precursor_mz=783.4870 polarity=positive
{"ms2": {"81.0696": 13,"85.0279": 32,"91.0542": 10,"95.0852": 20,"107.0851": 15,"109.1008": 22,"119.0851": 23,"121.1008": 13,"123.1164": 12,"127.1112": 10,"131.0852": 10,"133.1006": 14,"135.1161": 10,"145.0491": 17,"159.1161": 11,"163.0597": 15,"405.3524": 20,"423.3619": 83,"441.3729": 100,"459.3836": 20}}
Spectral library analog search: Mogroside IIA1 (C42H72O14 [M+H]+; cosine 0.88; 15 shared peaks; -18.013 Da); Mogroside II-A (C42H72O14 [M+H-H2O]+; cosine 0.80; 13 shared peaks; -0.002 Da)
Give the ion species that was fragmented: [M+H-H2O]+
Monoisotopic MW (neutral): 800.4922
Give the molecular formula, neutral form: C42H72O14
Assigned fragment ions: 459.3836 C30H51O3+; 441.3729 C30H49O2+; 423.3619 C30H47O+; 405.3524 C30H45+; 119.0851 C9H11+; 109.1008 C8H13+; 95.0852 C7H11+; 85.0279 C4H5O2+
How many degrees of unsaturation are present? 7
Chemical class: Steroids and steroid derivatives / Steroidal glycosides
Give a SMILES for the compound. CC(CCC(O)C(C)(C)O)C1CCC2(C)C3CC=C4C(CCC(OC5OC(COC6OC(CO)C(O)C(O)C6O)C(O)C(O)C5O)C4(C)C)C3(C)C(O)CC12C
Known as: Mogroside II-A2
Which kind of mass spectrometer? Orbitrap ID-X
Energy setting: merged NCE 15/20/60
